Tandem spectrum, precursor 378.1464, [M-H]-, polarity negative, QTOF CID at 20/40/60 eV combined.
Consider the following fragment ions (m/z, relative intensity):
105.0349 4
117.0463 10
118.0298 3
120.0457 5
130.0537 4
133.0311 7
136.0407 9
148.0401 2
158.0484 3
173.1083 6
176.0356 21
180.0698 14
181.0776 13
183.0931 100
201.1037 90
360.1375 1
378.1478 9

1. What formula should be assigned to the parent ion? C21H20N3O4-
2. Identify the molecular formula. C21H21N3O4
3. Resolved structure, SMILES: NC(=O)c1ccccc1OCC(=O)N1c2ccccc2NC(=O)C12CCCC2
